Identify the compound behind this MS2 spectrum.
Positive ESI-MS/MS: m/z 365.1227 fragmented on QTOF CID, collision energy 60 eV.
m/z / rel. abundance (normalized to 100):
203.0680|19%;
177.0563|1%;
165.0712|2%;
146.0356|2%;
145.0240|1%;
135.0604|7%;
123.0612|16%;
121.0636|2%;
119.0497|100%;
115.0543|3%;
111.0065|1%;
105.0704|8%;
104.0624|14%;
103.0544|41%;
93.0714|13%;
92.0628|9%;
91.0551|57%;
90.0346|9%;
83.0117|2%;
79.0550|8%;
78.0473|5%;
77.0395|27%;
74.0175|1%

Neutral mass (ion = [M+H]+): 365.1227 - 1.0073 = 364.1154 Da.
117 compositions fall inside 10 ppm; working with C17H15F3N4O2 (+2.0 ppm; RDBE 11).
Here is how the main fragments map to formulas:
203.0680 C10H10F3O+, loss of C7H6N4O
119.0497 C8H7O+, loss of C9H9F3N4O
105.0704 C8H9+, loss of C9H7F3N4O2
103.0544 C8H7+, loss of C9H9F3N4O2
77.0395 C3H6FO+, loss of C14H10F2N4O
These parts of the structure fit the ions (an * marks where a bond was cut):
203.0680 *Cc1ccc(COCC(F)(F)F)cc1
105.0704 *Cc1ccc(C*)cc1
103.0544 *Cc1ccc(C*)cc1
Record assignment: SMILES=O=C(NCc1ccc(COCC(F)(F)F)cc1)c1ccc2[nH]nnc2c1; formula=C17H15F3N4O2
